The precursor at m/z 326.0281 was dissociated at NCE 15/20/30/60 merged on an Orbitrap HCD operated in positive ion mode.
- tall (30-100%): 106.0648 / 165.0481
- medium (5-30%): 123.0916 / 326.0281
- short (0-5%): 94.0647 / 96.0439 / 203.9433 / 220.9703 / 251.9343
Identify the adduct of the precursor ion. [M+H]+
Candidate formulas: C14H13Cl2N3S (+0.3 ppm), C9H10ClF2N5O2S (-1.1 ppm), C9H12FN3O5S2 (+1.8 ppm), C10H8FN7OS2 (-2.3 ppm), C6H11ClF3N5O3S (-4.6 ppm); 45 CHNOPSFCl formulas within 5 ppm
Give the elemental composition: C14H13Cl2N3S
Degrees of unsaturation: 9
Library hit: N-(3,4-dichlorophenyl)-N'-[2-(2-pyridinyl)ethyl]thiourea
Inferred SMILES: S=C(NCCc1ccccn1)Nc1ccc(Cl)c(Cl)c1
